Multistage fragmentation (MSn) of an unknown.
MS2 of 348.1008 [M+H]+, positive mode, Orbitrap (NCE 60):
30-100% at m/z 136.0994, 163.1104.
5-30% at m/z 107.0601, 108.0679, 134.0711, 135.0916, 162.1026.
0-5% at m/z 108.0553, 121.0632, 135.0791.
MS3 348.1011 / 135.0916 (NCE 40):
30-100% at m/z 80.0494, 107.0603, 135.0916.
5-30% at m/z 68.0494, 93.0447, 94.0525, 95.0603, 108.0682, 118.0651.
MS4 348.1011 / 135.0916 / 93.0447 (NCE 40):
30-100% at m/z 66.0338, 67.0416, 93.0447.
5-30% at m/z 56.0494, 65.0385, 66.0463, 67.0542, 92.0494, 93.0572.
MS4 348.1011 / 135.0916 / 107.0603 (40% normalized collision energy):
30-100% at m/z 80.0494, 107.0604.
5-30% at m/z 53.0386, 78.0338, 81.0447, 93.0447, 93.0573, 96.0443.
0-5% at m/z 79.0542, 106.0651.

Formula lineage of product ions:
C16H18N3O4S+, minus C8H7NO4S gives C8H11N2+, minus C3H6 gives C5H5N2+
C16H18N3O4S+, minus C8H7NO4S gives C8H11N2+, minus C2H4 gives C6H7N2+
- Which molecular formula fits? C16H17N3O4S
- Structure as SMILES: c1(N2CCCC2)ccc(NS(=O)(=O)c2cccc3c2OCO3)cn1
- Which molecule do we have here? N-[6-(pyrrolidin-1-yl)pyridin-3-yl]-1,3-dioxaindane-4-sulfonamide
